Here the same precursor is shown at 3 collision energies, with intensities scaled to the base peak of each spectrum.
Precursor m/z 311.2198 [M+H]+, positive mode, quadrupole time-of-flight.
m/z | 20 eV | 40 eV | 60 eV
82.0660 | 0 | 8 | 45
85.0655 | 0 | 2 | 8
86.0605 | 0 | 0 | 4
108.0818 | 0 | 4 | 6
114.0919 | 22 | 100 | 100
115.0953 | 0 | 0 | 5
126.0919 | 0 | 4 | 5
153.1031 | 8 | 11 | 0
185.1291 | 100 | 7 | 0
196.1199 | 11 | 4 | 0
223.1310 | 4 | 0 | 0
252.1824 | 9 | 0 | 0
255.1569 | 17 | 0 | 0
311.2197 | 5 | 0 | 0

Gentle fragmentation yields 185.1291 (C9H17N2O2+) as the main ion, while stronger fragmentation makes 114.0919 (C6H12NO+) the main ion.
What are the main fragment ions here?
255.1569 C10H19N6O2+, 196.1199 C8H14N5O+, 185.1291 C9H17N2O2+, 153.1031 C8H13N2O+, 114.0919 C6H12NO+, 82.0660 C5H8N+
Give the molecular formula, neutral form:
C14H26N6O2
Which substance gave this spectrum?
1-[(1-tert-butyl-1H-1,2,3,4-tetrazol-5-yl)methyl]-2-(methoxymethyl)-N-methylpyrrolidine-2-carboxamide
Top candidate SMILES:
CNC(=O)C1(COC)CCCN1Cc1nnnn1C(C)(C)C
